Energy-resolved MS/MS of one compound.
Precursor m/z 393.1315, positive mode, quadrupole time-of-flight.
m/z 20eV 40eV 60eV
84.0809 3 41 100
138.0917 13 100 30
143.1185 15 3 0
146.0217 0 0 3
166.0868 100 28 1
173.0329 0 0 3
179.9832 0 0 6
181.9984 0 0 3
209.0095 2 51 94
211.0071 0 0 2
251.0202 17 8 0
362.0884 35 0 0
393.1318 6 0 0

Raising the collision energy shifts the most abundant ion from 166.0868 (C9H12NO2+) to 84.0809 (C5H10N+).
Which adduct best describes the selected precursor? [M+H]+. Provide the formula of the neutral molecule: C16H20ClF3N4O2. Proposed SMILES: c1(NCCC(=O)N2CCCCC2C(=O)NC)ncc(C(F)(F)F)cc1Cl.
